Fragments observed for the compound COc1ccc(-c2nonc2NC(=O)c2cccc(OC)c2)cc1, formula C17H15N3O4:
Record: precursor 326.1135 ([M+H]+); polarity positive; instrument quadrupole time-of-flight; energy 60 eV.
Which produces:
135.044 75
134.060 24
133.053 38
119.037 5
118.029 6
107.049 69
103.042 25
92.026 81
91.042 3
90.034 8
79.055 5
77.039 100
CCS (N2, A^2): 175.2
